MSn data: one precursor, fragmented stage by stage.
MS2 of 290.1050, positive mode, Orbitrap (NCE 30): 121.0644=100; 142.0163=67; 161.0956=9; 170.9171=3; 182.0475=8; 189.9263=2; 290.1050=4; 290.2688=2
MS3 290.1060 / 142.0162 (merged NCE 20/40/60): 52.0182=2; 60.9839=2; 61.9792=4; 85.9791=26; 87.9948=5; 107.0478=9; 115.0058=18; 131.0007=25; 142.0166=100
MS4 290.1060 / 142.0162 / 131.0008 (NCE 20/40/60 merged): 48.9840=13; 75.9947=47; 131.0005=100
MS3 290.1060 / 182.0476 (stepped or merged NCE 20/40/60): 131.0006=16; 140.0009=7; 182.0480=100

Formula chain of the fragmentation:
C15H17ClN3O+, minus C10H12O gives C5H5ClN3+
C15H17ClN3O+, minus C7H8O gives C8H9ClN3+
Question: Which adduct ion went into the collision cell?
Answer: [M+H-H2O]+
Question: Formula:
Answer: C15H18ClN3O2
Question: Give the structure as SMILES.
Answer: COc1ccc(CC(C)(O)CNc2ncc(Cl)cn2)cc1
